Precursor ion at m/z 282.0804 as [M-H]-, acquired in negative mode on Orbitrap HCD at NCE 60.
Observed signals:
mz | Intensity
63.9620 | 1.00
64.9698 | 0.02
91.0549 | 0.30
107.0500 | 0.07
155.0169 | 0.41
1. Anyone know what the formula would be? C13H17NO4S
2. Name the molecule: 1-(Toluene-4-sulfonyl)-piperidine-2-carboxylic acid
3. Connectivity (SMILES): Cc1ccc(S(=O)(=O)N2CCCCC2C(=O)O)cc1
